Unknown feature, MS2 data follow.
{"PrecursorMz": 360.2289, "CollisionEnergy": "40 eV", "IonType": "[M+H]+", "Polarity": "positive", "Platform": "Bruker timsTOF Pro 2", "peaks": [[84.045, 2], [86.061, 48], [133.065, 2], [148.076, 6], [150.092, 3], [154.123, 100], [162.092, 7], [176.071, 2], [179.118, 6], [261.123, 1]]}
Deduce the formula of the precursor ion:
C20H30N3O3+
Annotate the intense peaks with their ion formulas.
162.092 C10H12NO+, 154.123 C9H16NO+, 86.061 C4H8NO+
The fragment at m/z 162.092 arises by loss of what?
C10H18N2O2
Formula:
C20H29N3O3
What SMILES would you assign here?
CNC(=O)c1cccc(CCNC(=O)C2COCCN2C2CCCC2)c1
